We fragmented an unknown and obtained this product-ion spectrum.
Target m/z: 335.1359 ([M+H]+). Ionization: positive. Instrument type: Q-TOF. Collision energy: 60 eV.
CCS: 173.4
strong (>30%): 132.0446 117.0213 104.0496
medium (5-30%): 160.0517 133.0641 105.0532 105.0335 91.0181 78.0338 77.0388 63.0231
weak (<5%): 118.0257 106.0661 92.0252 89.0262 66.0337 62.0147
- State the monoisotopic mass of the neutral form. 334.1291
- Precursor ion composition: C16H15N8O+
- Can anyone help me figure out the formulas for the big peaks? 132.0446 C8H6NO+; 104.0496 C7H6N+; 77.0388 C6H5+
- m/z 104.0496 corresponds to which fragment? C7H6N+
- To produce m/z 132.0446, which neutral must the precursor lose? C8H9N7
- Is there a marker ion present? 105.0335 = benzoyl; 77.0388 = phenyl
- Molecular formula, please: C16H14N8O
- Ring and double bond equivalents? 14
- Which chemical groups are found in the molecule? amide, benzene ring
- SMILES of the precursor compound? Cn1nnc2cc(C(=O)Nc3ccc(Cc4nnn[nH]4)cc3)ccc21
